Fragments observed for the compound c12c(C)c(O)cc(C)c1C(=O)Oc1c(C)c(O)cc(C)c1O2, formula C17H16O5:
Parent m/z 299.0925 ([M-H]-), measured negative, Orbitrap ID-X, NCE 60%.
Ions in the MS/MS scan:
above 30% of base peak	119.0499, 197.0599, 211.0755, 215.0703, 225.0547, 239.0701, 240.0780
5-30%	41.0029, 91.0549, 107.0498, 137.0604, 172.0524, 173.0602, 187.0757, 189.0550, 195.0806, 201.0548, 212.0833, 243.0650, 255.1012
